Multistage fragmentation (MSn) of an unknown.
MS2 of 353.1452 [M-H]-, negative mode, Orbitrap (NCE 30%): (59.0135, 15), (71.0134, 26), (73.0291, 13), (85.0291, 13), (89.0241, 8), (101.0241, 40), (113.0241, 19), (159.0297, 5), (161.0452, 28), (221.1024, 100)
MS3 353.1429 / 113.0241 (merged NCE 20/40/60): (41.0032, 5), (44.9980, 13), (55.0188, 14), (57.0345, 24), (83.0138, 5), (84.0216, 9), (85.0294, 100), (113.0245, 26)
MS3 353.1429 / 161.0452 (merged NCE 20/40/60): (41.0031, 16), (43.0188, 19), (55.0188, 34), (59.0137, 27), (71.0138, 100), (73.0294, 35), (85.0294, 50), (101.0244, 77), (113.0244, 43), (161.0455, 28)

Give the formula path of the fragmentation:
C14H25O10-, minus C9H20O7 gives C5H5O3-
C14H25O10-, minus C8H16O5 gives C6H9O5-
Formula:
C14H26O10
Structural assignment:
C(O)C1OC(OCCC)C(OC2OCC(O)C(O)C2O)C(O)C1O
